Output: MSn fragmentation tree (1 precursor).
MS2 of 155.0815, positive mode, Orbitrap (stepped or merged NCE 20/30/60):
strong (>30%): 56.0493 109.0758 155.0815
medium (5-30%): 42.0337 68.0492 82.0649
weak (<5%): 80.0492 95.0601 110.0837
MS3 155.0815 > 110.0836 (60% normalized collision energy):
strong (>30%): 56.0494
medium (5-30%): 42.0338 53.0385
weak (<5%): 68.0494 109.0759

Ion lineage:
C7H11N2O2+ -(CHO2)-> C6H10N2+
adduct: [M+H]+
formula: C7H10N2O2
smiles: Cc1c(CC(=O)O)cnn1C
